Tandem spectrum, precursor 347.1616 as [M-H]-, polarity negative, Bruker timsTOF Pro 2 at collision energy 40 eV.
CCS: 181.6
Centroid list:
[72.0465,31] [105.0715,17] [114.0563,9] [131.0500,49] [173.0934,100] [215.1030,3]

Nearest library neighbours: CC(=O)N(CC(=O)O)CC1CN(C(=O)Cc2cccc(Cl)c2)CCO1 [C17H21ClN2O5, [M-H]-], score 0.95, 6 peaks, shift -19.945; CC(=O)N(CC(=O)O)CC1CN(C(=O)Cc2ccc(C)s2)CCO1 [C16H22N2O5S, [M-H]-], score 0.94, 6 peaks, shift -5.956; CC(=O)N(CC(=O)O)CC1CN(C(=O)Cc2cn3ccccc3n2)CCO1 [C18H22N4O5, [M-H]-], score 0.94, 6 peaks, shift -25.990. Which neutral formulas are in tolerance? C18H24N2O5 (+1.0 ppm), C11H22ClFN10 (-3.6 ppm), C13H24F4N2O4 (+4.8 ppm); 55 CHNOPSFCl formulas within 10 ppm. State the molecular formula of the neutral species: C18H24N2O5. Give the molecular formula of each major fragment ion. 173.0934 C7H13N2O3-; 131.0500 C9H7O-; 114.0563 C5H8NO2-; 105.0715 C8H9-; 72.0465 C3H6NO-. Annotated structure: CC(=O)N(CC(=O)O)CC1CN(C(=O)Cc2ccccc2C)CCO1.
